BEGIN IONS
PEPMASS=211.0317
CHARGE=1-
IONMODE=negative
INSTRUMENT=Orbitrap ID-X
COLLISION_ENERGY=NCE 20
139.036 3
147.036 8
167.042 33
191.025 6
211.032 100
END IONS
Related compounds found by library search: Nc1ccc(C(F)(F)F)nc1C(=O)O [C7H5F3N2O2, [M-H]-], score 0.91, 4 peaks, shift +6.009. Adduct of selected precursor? [M-H]-. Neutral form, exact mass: 212.0397. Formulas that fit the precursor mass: C4H7ClF2N6 (+0.5 ppm), C14H9Cl (-1.4 ppm), C6H13ClN2O2S (+1.7 ppm), C12H5FN2O (+1.8 ppm), C9H6F2N2O2 (-3.6 ppm); 6 CHNOPSFCl formulas within 5 ppm. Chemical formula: C9H6F2N2O2. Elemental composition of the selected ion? C9H5F2N2O2-. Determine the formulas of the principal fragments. 191.025 C9H4FN2O2-; 167.042 C8H5F2N2-; 147.036 C8H4FN2-. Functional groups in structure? carboxylic acid, benzene ring, imidazole. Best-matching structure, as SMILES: c1cc2nc(C(F)F)[nH]c2cc1C(=O)O. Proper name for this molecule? 2-(difluoromethyl)-1H-1,3-benzodiazole-5-carboxylic acid.
